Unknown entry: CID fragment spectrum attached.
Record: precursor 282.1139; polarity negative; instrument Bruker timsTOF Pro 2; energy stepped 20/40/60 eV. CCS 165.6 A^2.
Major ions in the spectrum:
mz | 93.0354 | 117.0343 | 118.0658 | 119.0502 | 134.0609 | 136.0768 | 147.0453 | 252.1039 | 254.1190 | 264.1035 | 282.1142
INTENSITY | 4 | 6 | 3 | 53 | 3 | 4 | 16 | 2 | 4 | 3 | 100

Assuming [M-H]-, subtracting the adduct gives 282.1139 + 1.0073 = 283.1212 Da for the neutral.
My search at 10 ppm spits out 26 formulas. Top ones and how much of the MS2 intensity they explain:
C17H17NO3 +1.2 ppm, 100%
C10H17N7OS -1.2 ppm, 100%
C7H15F2N7O3 +2.6 ppm, 100%
Fragment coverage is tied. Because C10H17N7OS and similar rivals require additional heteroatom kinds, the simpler C17H17NO3 is chosen (+1.2 ppm; RDBE 10).
Taking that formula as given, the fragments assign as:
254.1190 C16H16NO2-, loss of carbon monoxide (CO)
147.0453 C9H7O2-, loss of C8H9NO
136.0768 C8H10NO-, loss of C9H6O2
119.0502 C8H7O-, loss of C9H9NO2
117.0343 C8H5O-, loss of C9H11NO2
93.0354 C6H5O-, loss of C11H11NO2
Fragment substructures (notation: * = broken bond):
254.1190 *c1ccccc1CNC(=O)C1COc2ccccc21
147.0453 *C(=O)C1COc2ccccc21
136.0768 *NCc1ccccc1CO
119.0502 *C1COc2ccccc21
Solution: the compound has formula C17H17NO3 and SMILES O=C(NCc1ccccc1CO)C1COc2ccccc21.
